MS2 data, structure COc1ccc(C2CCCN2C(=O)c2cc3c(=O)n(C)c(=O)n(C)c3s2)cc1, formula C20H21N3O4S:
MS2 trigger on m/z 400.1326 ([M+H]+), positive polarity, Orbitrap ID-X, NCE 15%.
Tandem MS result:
-----
m/z: 223.017; int: 1000; id: C9H7N2O3S+
m/z: 292.075; int: 617; id: C13H14N3O3S+
m/z: 161.096; int: 68; id: C11H13O+
m/z: 400.132; int: 51; id: C20H22N3O4S+
-----
